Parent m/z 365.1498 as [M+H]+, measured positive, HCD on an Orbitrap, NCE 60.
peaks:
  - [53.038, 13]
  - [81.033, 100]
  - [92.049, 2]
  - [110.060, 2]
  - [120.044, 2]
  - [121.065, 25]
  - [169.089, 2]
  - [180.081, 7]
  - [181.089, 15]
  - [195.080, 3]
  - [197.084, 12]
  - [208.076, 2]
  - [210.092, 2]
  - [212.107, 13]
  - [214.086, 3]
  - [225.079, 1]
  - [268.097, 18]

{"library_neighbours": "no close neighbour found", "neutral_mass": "364.1423", "formula": "C21H20N2O4", "precursor_ion": "C21H21N2O4+", "fragments": "268.097 C16H14NO3+, 121.065 C8H9O+, 81.033 C5H5O+", "diagnostic_ions": "121.065 = methoxybenzyl", "rdbe": "13", "smiles": "C(=O)(Cc1ccc(OC)cc1)Nc1cccc(C(=O)NCc2ccco2)c1"}
